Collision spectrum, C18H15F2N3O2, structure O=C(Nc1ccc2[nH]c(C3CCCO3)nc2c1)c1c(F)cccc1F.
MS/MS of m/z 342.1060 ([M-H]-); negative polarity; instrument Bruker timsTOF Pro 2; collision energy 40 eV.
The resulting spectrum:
strong (>30%): 292.0894 [C17H11FN3O-] 322.0999 [C18H13FN3O2-]
medium (5-30%): 113.0208 [C6H3F2-] 223.0533 228.0755 228.0822 249.0701 266.0724
Collision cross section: 178.7
